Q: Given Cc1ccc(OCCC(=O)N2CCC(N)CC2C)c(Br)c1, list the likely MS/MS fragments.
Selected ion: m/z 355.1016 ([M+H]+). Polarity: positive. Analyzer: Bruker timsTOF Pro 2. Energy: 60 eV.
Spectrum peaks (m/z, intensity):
89.039:16[C7H5+] 90.047:29[C7H6+] 91.055:37[C7H7+] 92.063:39[C7H8+] 98.097:64[C6H12N+] 106.042:25[C7H6O+] 119.050:9[C8H7O+] 120.057:27[C8H8O+] 134.037:68 168.965:100[C7H6Br+] 170.981:10[C7H8Br+] 198.976:30[C8H8BrO+]
